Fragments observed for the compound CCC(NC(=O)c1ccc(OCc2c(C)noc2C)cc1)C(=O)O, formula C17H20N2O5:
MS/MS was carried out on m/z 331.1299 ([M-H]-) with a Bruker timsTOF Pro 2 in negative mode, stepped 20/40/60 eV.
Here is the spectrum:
M/Z	Intensity
92.027	47
93.034	17
120.021	38
146.025	2
148.040	14
162.056	36
176.071	24
177.079	25
178.087	33
222.077	4
331.130	100
CCS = 201.9
